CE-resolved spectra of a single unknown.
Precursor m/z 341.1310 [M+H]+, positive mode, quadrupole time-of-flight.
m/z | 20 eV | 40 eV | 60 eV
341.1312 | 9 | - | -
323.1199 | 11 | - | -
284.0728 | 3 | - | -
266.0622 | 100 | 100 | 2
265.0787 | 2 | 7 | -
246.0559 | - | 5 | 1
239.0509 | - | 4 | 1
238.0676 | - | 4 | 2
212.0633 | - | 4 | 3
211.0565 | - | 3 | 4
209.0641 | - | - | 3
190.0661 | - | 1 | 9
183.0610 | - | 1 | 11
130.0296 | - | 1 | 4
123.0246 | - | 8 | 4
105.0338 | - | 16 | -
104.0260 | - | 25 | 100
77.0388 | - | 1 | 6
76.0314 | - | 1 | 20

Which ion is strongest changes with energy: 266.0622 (C16H9FNO2+) at the low end, 104.0260 (C7H4O+) at the high end.
Q: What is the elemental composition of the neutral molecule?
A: C19H17FN2O3
Q: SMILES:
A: CC(CO)NC(=O)c1ccccc1-c1ncc(-c2ccccc2F)o1
Q: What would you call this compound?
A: 2-[5-(2-fluorophenyl)-1,3-oxazol-2-yl]-N-(1-hydroxypropan-2-yl)benzamide
